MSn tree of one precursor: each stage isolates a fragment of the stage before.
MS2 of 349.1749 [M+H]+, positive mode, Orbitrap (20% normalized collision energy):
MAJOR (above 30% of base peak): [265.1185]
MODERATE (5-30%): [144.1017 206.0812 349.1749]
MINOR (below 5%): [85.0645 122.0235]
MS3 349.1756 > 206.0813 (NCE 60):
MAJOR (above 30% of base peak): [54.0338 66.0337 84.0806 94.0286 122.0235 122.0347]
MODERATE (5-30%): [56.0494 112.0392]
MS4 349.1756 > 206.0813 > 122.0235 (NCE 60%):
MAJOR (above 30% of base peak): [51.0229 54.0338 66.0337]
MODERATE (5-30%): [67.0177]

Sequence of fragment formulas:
C18H25N2O5+ -(C7H13NO2)-> C11H12NO3+ -(C5H8O)-> C6H4NO2+
{"formula": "C18H24N2O5", "smiles": "COC(=O)C1CCCCN1C(=O)c1ccc(OC2CCOCC2)nc1"}
